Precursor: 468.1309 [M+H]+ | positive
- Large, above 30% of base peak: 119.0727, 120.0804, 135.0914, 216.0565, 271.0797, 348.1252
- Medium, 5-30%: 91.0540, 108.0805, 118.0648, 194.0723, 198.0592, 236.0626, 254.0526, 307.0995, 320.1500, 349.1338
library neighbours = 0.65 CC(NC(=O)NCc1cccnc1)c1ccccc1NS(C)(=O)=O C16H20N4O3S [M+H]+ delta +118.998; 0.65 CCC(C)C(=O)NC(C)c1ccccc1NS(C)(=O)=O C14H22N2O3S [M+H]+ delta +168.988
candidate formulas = C20H20F3N5O3S (-0.6 ppm), C17H26F5NO4S2 (+2.7 ppm), C17H21F4N5O4S (-3.0 ppm), C19H26N5O3PS2 (+4.6 ppm); 156 CHNOPSFCl formulas within 5 ppm
formula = C20H20F3N5O3S
smiles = CN(c1cccc(CNc2nc(Nc3ccc(O)cc3)ncc2C(F)(F)F)c1)S(C)(=O)=O
instrument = Orbitrap ID-X
collision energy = 60% (normalized)
